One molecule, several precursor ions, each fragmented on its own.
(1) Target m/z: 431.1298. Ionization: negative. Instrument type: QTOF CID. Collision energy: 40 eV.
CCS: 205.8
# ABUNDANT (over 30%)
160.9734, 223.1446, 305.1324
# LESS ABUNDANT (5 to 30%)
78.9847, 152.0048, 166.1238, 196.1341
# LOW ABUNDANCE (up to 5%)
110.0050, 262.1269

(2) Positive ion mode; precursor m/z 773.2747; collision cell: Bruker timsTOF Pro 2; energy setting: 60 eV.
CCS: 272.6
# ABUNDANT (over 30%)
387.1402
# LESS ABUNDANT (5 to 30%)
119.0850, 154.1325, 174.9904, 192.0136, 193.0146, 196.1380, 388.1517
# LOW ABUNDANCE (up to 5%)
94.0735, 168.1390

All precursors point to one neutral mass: 386.1316 from 431.1298 as [M+HCOO]-, 386.1337 from 773.2747 as [2M+H]+.
1. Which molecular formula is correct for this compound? C17H26N2O4S2
2. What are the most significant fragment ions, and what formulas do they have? from the [M+HCOO]- precursor, 305.1324 C16H21N2O2S-; 223.1446 C12H19N2O2-; 160.9734 C5H5O2S2-; 152.0048 C6H4N2OS-; 78.9847 CH3O2S-
3. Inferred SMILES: CS(=O)(=O)c1ccc(CNC(=O)NC2CCC3(CCOCC3)CC2)s1
